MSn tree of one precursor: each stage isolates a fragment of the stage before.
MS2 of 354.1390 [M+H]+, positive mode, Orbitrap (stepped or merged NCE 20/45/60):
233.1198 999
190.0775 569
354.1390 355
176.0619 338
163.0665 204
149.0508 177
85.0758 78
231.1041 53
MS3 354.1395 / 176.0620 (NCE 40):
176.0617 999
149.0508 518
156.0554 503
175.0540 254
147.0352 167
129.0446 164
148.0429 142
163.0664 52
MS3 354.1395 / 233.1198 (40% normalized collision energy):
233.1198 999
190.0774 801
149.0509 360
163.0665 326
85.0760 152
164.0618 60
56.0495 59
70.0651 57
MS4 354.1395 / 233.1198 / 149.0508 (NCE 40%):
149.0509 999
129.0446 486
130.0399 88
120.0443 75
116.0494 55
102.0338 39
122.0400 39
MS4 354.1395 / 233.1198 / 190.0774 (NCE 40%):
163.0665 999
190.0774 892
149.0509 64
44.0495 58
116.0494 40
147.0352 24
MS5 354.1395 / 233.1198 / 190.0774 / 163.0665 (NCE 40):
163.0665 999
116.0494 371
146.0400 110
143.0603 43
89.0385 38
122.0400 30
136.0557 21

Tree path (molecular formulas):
C15H21FN5O2S+, minus C6H14N2O2S gives C9H7FN3+
C15H21FN5O2S+, minus C3H7NO2S gives C12H14FN4+, minus C4H8N2 gives C8H6FN2+
C15H21FN5O2S+, minus C3H7NO2S gives C12H14FN4+, minus C2H5N gives C10H9FN3+, minus CHN gives C9H8FN2+
Formula	C15H20FN5O2S
Smiles	CC(C)NS(=O)(=O)N1CCN(c2ncnc3c(F)cccc23)CC1
